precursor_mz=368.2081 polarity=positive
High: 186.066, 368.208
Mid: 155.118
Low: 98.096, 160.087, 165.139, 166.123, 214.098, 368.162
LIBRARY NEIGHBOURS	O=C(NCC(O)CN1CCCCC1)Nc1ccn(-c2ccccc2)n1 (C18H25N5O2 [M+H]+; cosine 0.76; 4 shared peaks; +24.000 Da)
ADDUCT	[M+H]+
FORMULA	C20H25N5O2
PRECURSOR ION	C20H26N5O2+
FRAGMENTS	214.098 C12H12N3O+; 186.066 C10H8N3O+; 160.087 C9H10N3+; 155.118 C8H15N2O+; 98.096 C6H12N+
SMILES	Cc1c(C(=O)NC2CCN(C(=O)C3CC3)CC2C)cnn1-c1ccncc1
NAME	N-(1-cyclopropanecarbonyl-3-methylpiperidin-4-yl)-5-methyl-1-(pyridin-4-yl)-1H-pyrazole-4-carboxamide
INSTRUMENT	Orbitrap ID-X
COLLISION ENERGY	NCE 20
